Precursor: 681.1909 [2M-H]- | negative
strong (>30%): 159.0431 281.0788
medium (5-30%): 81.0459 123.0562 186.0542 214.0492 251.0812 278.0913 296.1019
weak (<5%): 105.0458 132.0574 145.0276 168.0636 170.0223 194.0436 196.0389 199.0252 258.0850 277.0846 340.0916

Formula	C15H14F3N3O3
Fragments	296.1019 C14H13F3N3O-, 278.0913 C14H11F3N3-, 159.0431 C8H6F3-, 123.0562 C6H7N2O-, 81.0459 C4H5N2-
Groups	carboxylic acid; amide; benzene ring; pyrazole; trifluoromethyl
Smiles	Cn1nccc1C(=O)N(CC(=O)O)Cc1ccc(C(F)(F)F)cc1
Instrument	Bruker timsTOF Pro 2
Collision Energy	60 eV
Ccs	249.9
